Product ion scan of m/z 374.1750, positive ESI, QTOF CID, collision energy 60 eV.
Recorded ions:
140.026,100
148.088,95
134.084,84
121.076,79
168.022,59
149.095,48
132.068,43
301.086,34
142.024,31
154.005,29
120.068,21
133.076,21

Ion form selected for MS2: [M+H]+
Neutral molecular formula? C19H24ClN5O
Structure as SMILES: C(NC(=O)c1cc(NC)ccc1Cl)c1ccnc(N2CCN(C)CC2)c1
